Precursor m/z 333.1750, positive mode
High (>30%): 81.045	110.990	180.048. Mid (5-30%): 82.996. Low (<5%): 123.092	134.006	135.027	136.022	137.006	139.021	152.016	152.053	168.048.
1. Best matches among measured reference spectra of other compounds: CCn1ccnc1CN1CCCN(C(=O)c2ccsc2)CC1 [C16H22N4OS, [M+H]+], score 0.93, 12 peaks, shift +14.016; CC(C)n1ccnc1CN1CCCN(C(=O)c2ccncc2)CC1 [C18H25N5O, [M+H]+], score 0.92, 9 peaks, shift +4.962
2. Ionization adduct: [M+H]+
3. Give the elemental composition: C17H24N4OS
4. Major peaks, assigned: 180.048 C9H10NOS+; 123.092 C7H11N2+; 110.990 C5H3OS+; 82.996 C4H3S+; 81.045 C4H5N2+
5. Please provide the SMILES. CC(C)n1ccnc1CN1CCCN(C(=O)c2ccsc2)CC1
6. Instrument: Bruker timsTOF Pro 2
7. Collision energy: 60 eV
8. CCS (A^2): 178.9
